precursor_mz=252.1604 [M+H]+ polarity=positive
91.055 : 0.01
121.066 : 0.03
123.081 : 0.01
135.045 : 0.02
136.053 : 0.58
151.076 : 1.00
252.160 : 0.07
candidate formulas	C7H21N7OS (+1.2 ppm), C14H21NO3 (+3.9 ppm), C12H23F2NS (+4.8 ppm), C12H18FN5 (-6.0 ppm), C9H22ClN5O (+7.3 ppm); 8 CHNOPSFCl formulas within 10 ppm
formula	C14H21NO3
fragments	151.076 C9H11O2+; 136.053 C8H8O2+
smiles	COc1cccc(CNC2CCOCC2)c1OC
instrument	Bruker timsTOF Pro 2
collision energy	20 eV
ccs	158.9
